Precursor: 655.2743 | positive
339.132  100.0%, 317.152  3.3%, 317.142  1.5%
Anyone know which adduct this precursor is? [2M+Na]+
Formula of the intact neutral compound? C17H20N2O4
Elemental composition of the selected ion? C34H40N4NaO8+
Instrument: Bruker timsTOF Pro 2
Energy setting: 20 eV
CCS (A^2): 241.5
